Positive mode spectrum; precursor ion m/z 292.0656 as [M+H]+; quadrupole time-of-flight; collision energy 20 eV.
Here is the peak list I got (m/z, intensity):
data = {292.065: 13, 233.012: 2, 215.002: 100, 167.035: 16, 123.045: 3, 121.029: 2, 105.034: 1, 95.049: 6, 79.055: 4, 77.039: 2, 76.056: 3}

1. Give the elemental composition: C11H14FNO5S
2. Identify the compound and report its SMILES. COc1cc(C(=O)O)ccc1S(=O)(=O)N(C)CCF
3. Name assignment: 4-[(2-fluoroethyl)(methyl)sulfamoyl]-3-methoxybenzoic acid
